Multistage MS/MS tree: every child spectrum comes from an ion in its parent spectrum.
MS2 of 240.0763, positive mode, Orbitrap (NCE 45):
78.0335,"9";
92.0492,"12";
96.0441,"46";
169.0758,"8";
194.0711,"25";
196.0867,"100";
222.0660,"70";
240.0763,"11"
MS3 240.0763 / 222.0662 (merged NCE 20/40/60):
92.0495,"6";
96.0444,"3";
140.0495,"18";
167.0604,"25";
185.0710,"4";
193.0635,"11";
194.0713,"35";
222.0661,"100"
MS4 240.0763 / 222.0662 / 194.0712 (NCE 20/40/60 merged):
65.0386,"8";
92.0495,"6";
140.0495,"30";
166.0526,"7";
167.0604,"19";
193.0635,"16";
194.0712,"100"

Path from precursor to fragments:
C13H10N3O2+, minus H2O gives C13H8N3O+, minus CO gives C12H8N3+
Adduct: [M+H]+
Formula: C13H9N3O2
Smiles: O=C(O)c1cccnc1-n1cnc2ccccc21
Name: 2-(1H-benzimidazol-1-yl)nicotinic acid
